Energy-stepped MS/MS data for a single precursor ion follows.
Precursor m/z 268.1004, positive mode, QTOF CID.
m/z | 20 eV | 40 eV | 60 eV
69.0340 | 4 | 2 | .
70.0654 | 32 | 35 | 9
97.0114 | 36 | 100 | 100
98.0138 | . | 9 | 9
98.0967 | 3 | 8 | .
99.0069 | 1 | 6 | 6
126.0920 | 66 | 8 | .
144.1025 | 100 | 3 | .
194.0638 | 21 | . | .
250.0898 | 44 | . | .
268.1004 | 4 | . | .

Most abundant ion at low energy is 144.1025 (C7H14NO2+); at high energy it is 97.0114 (C5H5S+).
What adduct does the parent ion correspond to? [M+H]+
Which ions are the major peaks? 250.0898 C13H16NO2S+; 194.0638 C10H12NOS+; 144.1025 C7H14NO2+; 126.0920 C7H12NO+; 97.0114 C5H5S+; 70.0654 C4H8N+
Which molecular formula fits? C13H17NO3S
Top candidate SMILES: CC(CN(C(=O)Cc1ccsc1)C1CC1)C(=O)O
